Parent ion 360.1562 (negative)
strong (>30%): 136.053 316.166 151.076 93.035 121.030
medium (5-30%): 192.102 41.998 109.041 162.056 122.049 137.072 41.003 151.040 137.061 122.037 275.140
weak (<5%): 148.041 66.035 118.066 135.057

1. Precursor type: [M-H]-
2. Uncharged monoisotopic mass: 361.1638
3. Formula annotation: C18H23N3O5
4. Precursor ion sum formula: C18H22N3O5-
5. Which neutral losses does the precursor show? CO2 (carbon dioxide) to 316.166
6. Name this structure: 2-(3,5-dimethoxyphenyl)-2-[3-(3-methyl-1,2,4-oxadiazol-5-yl)piperidin-1-yl]acetic acid
7. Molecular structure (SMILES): COc1cc(OC)cc(C(C(=O)O)N2CCCC(c3nc(C)no3)C2)c1
8. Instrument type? Orbitrap ID-X, MSn scans merged into one pseudo-MS2
9. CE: stepped or merged NCE 15/20/40/60
